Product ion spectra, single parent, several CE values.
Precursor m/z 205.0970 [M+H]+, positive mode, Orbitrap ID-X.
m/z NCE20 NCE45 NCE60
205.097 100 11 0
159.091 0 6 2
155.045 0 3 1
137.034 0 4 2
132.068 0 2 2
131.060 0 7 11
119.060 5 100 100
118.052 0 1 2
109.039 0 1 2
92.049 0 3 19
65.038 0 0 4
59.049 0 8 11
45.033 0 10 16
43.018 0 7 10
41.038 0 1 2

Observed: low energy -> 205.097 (C11H13N2O2+) base peak; high energy -> 119.060 (C7H7N2+) base peak.
1. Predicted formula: C11H12N2O2
2. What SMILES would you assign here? CC(Cn1cnc2ccccc21)C(=O)O
